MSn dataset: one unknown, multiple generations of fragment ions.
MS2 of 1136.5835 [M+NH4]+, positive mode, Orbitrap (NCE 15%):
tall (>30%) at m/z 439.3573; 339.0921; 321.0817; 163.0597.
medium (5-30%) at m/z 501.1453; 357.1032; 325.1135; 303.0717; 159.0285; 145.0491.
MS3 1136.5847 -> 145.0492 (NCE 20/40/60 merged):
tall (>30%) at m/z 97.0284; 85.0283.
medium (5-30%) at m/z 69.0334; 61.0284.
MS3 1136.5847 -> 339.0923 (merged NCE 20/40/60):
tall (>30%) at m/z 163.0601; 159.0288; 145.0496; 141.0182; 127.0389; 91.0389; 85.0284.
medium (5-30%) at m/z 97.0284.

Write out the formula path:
C54H90NO24+ -(C48H81NO20)-> C6H9O4+
- What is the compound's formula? C54H86O24
- What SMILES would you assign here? CC1(C)CCC2(C(=O)OC3OC(CO)C(O)C(O)C3O)CCC3(C)C(=CCC4C5(C)CCC(OC6OC(C(=O)O)C(OC7OC(CO)C(O)C(O)C7O)C(OC7OC(CO)C(O)C(O)C7O)C6O)C(C)(C)C5CCC43C)C2C1
